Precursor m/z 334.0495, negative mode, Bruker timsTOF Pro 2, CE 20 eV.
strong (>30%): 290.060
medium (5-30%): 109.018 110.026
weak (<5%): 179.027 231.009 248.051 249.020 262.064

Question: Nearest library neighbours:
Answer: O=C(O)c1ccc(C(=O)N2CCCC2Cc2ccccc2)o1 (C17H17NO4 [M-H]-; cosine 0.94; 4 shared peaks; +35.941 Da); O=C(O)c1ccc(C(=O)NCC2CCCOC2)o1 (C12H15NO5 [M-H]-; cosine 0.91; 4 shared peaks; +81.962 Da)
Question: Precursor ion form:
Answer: [M-H]-
Question: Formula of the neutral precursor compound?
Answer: C16H14ClNO5
Question: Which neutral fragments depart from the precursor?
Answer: CO2 (carbon dioxide) to 290.060
Question: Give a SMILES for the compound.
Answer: O=C(O)c1ccc(C(=O)NC2CCCOc3cc(Cl)ccc32)o1
